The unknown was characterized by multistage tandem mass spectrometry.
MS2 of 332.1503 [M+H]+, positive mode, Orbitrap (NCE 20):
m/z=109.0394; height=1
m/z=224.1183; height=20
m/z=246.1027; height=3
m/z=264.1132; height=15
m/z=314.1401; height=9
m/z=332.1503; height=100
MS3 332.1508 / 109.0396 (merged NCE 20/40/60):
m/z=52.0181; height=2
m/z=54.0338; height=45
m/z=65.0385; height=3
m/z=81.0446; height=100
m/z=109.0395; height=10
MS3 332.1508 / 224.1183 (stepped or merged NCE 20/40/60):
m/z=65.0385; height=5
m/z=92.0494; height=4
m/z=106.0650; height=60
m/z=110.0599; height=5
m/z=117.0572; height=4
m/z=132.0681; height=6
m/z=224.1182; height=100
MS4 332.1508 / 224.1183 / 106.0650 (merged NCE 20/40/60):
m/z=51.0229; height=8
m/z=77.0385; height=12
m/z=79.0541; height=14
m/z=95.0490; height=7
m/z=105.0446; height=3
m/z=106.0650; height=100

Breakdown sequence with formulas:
C19H18N5O+, minus C14H13N3 gives C5H5N2O+
C19H18N5O+, minus C5H4N2O gives C14H14N3+, minus C7H6N2 gives C7H8N+
1. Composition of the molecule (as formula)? C19H17N5O
2. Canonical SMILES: Cc1cccn2cc(-c3ccccc3NC(=O)Cn3cccn3)nc12
